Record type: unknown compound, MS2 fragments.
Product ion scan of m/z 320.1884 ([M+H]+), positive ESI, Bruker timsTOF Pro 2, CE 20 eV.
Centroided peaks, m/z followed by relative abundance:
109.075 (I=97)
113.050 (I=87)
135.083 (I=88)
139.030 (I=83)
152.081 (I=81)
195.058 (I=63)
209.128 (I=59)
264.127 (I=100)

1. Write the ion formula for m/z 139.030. C6H4FN2O+
2. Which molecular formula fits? C16H22FN5O
3. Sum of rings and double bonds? 8
4. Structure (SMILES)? Cc1nn(C(C)(C)C)cc1C(C)NC(=O)Nc1ccncc1F
